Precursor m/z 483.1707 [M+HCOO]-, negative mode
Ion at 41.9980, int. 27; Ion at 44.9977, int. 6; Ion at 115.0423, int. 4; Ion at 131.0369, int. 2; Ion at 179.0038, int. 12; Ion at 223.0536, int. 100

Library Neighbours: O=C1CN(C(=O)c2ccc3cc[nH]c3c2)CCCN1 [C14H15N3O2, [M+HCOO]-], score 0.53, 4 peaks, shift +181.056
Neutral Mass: 438.1726
Formula: C23H26N4O3S
Fragments: 223.0536 C10H11N2O2S-; 115.0423 C8H5N-; 41.9980 CNO-
Diagnostic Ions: 41.9980 = cyanate
Groups: amide, sulfonamide, benzene ring, indole
Name: 5-(DIMETHYLSULFAMOYL)-1-ETHYL-N-[2-(1H-INDOL-3-YL)ETHYL]-1H-INDOLE-2-CARBOXAMIDE
Smiles: CCn1c(C(=O)NCCc2c[nH]c3ccccc23)cc2cc(S(=O)(=O)N(C)C)ccc21
Instrument: Orbitrap ID-X
Collision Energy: NCE 60
